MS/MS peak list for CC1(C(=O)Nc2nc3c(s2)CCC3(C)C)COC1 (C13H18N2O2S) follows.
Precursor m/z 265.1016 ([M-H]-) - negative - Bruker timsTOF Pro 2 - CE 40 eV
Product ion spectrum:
124.0223 (5, C6H6NS-), 136.0767 (3), 151.0336 (81, C7H7N2S-), 166.0573 (100, C8H10N2S-), 174.0923 (3), 205.0799 (3, C11H13N2S-), 208.0801 (36, C11H14NOS-), 235.0920 (2, C12H15N2OS-), 265.1021 (2, C13H17N2O2S-)
CCS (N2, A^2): 170.0
